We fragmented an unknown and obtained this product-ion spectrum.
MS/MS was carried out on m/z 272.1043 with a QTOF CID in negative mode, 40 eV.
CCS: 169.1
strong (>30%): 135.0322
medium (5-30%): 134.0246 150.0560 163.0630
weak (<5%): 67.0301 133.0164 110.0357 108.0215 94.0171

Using [M-H]-, the arithmetic 272.1043 + 1.0073 gives 273.1116 Da for M.
25 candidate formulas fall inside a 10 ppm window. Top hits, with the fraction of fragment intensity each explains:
C14H15N3O3 +0.9 ppm, 100%
C11H16FN3O4 -3.3 ppm, 100%
C9H16ClN7O +4.0 ppm, 100%
C8H16N7O2P +4.6 ppm, 100%
Parsimony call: C14H15N3O3 (+0.9 ppm, RDBE 9) beats C11H16FN3O4, which covers the fragments equally but needs more heteroatom kinds.
Fragment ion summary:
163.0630 C9H9NO2-, loss of C5H5N2O
150.0560 C8H8NO2-, loss of C6H6N2O
67.0301 C3H3N2-, loss of C11H11NO3
Proposed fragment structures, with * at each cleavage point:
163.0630 *NC1CCOc2ccc(O*)cc21
67.0301 *c1cn[nH]c1
All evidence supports C14H15N3O3 with the connectivity COc1ccc2c(c1)C(NC(=O)c1cn[nH]c1)CCO2.
